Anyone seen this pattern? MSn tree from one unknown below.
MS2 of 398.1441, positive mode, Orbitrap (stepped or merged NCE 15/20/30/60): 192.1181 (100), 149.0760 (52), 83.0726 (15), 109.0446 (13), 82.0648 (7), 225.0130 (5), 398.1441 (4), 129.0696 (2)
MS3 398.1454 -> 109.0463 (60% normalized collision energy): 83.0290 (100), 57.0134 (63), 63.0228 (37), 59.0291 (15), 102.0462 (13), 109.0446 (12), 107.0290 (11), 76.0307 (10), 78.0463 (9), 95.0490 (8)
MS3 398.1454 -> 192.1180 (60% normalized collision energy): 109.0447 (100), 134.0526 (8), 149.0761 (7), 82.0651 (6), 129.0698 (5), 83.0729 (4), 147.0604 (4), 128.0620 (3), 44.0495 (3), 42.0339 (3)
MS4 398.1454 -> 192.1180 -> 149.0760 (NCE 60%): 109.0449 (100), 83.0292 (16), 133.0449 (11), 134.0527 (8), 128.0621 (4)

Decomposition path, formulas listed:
C20H21FN5OS+ -(C8H6N4OS)-> C12H15FN+ -(C2H5N)-> C10H10F+
adduct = [M+H]+
formula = C20H20FN5OS
smiles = c1cc(F)ccc1CC1CCN(Cc2nnc3n(C)c(=O)c4sccc4n23)C1
